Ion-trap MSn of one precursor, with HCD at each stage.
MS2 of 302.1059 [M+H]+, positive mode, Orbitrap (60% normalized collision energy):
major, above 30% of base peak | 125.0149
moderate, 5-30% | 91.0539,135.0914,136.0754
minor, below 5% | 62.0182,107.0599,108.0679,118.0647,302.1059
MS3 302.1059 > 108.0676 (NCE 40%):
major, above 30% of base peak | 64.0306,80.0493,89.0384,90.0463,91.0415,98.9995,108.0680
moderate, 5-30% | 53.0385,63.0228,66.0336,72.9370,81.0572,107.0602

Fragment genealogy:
C16H17ClN3O+ -(C10H9ClNO)-> C6H8N2+
Q: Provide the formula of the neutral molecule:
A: C16H16ClN3O
Q: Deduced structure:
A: O=C(NCc1ccccc1Cl)c1cc2c(nn1)CCCC2
